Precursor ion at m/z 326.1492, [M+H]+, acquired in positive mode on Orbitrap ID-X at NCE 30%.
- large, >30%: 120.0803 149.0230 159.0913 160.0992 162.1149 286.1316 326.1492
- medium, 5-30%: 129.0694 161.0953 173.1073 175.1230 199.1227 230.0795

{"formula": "C18H19N3O3", "smiles": "N#CCOc1coc(CN2CCN(c3ccccc3)CC2)cc1=O"}
